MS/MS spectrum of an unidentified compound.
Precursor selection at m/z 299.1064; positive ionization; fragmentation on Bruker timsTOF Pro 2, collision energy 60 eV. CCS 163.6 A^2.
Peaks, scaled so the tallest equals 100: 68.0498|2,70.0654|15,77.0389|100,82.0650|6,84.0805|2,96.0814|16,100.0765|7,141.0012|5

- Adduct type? [M+H]+
- what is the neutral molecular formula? C13H18N2O4S
- 2D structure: O=C(O)C1CCCN1CCNS(=O)(=O)c1ccccc1
